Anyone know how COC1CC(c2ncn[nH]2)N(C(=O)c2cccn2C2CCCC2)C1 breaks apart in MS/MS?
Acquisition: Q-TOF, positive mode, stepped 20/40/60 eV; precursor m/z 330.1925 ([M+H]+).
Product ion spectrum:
m/z                 Relative intensity  Ion
330.193             12                  C17H24N5O2+
195.089             7                   C8H11N4O2+
162.092             100                 C10H12NO+
136.113             2                   C9H14N+
96.057              5                   C4H6N3+
94.030              41                  C5H4NO+
CCS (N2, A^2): 178.3
